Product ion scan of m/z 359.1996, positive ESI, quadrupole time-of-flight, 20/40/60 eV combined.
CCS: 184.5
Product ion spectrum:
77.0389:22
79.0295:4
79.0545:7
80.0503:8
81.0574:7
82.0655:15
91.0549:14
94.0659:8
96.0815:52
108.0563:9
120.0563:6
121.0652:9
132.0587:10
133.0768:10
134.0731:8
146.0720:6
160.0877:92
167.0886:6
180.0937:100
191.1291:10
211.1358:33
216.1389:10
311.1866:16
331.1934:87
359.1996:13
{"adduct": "[M+H]+", "formula": "C18H23FN6O", "smiles": "C#CCCC1(CCC(=O)N(C)CC2CC(F)CN2c2ccncn2)N=N1"}
